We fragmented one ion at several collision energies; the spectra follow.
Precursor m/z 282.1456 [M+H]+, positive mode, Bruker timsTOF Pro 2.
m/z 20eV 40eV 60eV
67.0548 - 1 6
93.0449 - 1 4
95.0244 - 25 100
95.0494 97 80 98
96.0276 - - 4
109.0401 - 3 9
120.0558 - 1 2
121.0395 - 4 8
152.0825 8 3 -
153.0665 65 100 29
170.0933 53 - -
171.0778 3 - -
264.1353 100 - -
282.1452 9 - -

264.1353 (C13H18N3O3+) dominates at low energy and 95.0244 (C4H3N2O+) at high energy.
- State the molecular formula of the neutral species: C13H19N3O4
- Write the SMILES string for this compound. COCCn1ccc(C(=O)NC2CCCC2C(=O)O)n1
